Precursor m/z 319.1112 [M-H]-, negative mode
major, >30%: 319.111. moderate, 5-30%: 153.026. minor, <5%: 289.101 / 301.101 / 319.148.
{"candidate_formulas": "C9H14F6N6 (+0.2 ppm), C18H21ClO3 (+1.7 ppm), C14H14F2N6O (-3.9 ppm), C16H17F5O (-4.6 ppm); 29 CHNOPSFCl formulas within 5 ppm", "formula": "C14H14F2N6O", "precursor_ion": "C14H13F2N6O-", "fragments": "289.101 C13H11F2N6-", "groups": "alcohol, aniline nitrogen, benzene ring, pyrazole, pyrimidine, aryl fluoride", "smiles": "Cn1ncc2c(NCCO)nc(Nc3ccc(F)c(F)c3)nc21", "name": "2-((6-((3,4-difluorophenyl)amino)-1-methyl-1H-pyrazolo[3,4-d]pyrimidin-4-yl)amino)ethanol", "instrument": "Orbitrap ID-X", "collision_energy": "20% (normalized)"}
